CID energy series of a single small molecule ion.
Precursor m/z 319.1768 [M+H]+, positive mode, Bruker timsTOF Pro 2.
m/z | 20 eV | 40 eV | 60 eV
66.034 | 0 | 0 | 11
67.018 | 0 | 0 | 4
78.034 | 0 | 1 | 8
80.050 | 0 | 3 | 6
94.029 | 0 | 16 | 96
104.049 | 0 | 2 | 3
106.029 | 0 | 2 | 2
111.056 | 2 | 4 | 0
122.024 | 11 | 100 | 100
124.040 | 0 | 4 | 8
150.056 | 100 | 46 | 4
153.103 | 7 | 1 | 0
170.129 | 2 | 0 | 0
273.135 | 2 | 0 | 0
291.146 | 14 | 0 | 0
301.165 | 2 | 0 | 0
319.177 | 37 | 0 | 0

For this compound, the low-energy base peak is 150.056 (C8H8NO2+) and the high-energy base peak is 122.024 (C6H4NO2+).
Fragment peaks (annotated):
291.146 C14H19N4O3+, 150.056 C8H8NO2+, 122.024 C6H4NO2+, 94.029 C5H4NO+, 66.034 C4H4N+
Formula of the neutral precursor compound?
C16H22N4O3
Which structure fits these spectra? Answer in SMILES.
CCOc1ncccc1C(=O)NCCCc1nc(C(C)C)no1
